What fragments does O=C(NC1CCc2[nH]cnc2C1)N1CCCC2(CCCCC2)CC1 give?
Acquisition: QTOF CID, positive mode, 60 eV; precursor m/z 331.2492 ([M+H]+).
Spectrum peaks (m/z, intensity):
minor:
79.054 [C6H7+] 80.049 [C5H6N+] 83.085 [C6H11+]
moderate:
104.050 [C7H6N+] 168.176 [C11H22N+] 77.039 [C6H5+] 109.102 [C8H13+] 95.086 [C7H11+] 81.070 [C6H9+] 119.061 [C7H7N2+]
major:
164.082 [C8H10N3O+] 121.077 [C7H9N2+] 94.066 [C6H8N+] 95.061 [C5H7N2+]
